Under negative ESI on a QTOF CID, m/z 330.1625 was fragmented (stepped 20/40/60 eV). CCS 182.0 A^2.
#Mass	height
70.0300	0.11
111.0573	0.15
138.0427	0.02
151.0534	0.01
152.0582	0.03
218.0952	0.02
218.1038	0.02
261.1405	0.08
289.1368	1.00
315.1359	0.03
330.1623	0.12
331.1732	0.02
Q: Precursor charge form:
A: [M-H]-
Q: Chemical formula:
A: C18H22FN3O2
Q: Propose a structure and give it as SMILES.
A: Cc1noc(C)c1NC(=O)NC1(C(C)(C)c2ccc(F)cc2)CC1
